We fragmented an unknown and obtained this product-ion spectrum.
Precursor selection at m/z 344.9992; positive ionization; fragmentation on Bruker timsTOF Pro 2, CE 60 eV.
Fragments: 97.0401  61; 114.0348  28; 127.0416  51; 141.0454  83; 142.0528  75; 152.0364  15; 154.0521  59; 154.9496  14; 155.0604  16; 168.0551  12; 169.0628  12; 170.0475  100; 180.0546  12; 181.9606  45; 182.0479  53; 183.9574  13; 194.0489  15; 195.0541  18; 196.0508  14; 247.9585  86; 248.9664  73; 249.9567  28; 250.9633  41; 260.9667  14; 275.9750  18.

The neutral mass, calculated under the [M+H]+ assumption, is 344.9992 - 1.0073 = 343.9919 Da.
Allowing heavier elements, C14H9BrN4O2 fits at +3.0 ppm (RDBE 12).
Formulas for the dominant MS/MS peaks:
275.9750 C11H7BrN3O+, loss of C3H3NO
248.9664 C10H6BrN2O+, loss of C4H4N2O
247.9585 C10H5BrN2O+, loss of C4H5N2O
182.0479 C11H6N2O+, loss of C3H4BrN2O
170.0475 C10H6N2O+, loss of C4H4BrN2O
154.0521 C10H6N2+, loss of C4H4BrN2O2
142.0528 C9H6N2+, loss of C5H4BrN2O2
141.0454 C9H5N2+, loss of C5H5BrN2O2
97.0401 C4H5N2O+, loss of C10H5BrN2O
This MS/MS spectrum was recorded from Cc1nc(Cn2cc(C#N)c(=O)c3cc(Br)ccc32)no1, which has the formula C14H9BrN4O2.
